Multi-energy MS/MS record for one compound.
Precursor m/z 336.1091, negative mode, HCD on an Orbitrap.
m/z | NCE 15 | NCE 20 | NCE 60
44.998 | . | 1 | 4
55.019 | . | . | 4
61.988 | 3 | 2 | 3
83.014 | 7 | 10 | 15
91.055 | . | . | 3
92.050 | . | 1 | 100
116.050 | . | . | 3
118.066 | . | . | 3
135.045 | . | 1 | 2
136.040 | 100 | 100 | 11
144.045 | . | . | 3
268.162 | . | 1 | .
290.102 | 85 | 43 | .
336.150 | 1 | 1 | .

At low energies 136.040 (C7H6NO2-) dominates the spectrum; 92.050 (C6H6N-) does so at high energies.
1. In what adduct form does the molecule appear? [M+HCOO]-
2. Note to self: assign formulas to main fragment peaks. 290.102 C15H16NO5-; 136.040 C7H6NO2-; 92.050 C6H6N-; 83.014 C4H3O2-
3. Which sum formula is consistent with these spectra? C15H17NO5
4. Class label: Benzene and substituted derivatives / Benzoic acids and derivatives
5. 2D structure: CC=CC(O)C1OC(=O)CC1Nc1ccc(C(=O)O)cc1
